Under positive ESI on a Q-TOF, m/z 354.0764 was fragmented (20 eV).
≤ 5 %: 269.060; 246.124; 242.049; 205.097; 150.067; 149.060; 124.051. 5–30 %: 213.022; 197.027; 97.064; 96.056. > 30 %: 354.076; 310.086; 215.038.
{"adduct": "[M+H]+", "neutral_mass": "353.0682", "candidate_formulas": "C10H18ClF2NO8 (+0.6 ppm), C10H11F4N7OS (+2.6 ppm), C14H15N3O6S (+2.7 ppm), C23H7N5 (-2.9 ppm), C14H12FN3O7 (+9.1 ppm); 117 CHNOPSFCl formulas within 10 ppm", "formula": "C14H15N3O6S", "smiles": "Cn1ncc(NS(=O)(=O)c2ccc3c(c2)OCCCO3)c1C(=O)O"}
